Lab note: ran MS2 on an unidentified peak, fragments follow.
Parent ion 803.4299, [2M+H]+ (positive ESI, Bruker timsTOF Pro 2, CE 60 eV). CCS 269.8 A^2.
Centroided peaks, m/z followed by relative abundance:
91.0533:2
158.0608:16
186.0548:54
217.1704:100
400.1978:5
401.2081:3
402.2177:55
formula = C25H27N3O2
smiles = C(C(=O)N1CCC2(CCN(Cc3ccccc3)C2)C1)c1cc2ccccc2[nH]c1=O
